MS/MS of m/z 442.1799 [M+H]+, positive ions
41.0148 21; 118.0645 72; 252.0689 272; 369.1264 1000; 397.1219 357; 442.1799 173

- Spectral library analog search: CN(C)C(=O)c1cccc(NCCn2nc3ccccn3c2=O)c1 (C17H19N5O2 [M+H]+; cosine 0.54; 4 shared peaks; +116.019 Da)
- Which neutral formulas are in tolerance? C17H26F3N3O7 (+0.8 ppm), C23H27N3O4S (+0.9 ppm), C15H32Cl2F3N5S (+4.2 ppm); 94 CHNOPSFCl formulas within 5 ppm
- Based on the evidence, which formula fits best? C23H27N3O4S
- Deduced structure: CCNC(=O)C1Cc2ccccc2N1C(=O)c1ccc(S(=O)(=O)N2CCCCC2)cc1
- Which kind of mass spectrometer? Orbitrap ID-X
- Energy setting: NCE 15%
